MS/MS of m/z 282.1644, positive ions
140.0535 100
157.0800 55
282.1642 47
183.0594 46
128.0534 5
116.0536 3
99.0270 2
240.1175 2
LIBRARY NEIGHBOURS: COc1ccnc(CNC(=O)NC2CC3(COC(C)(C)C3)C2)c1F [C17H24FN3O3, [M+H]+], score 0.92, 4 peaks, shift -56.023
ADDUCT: [M+H]+
FORMULA: C14H23N3OS
SMILES: C=CCC(CC)NC(=O)NCCc1sc(C)nc1C
INSTRUMENT: Bruker timsTOF Pro 2
COLLISION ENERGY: 20 eV
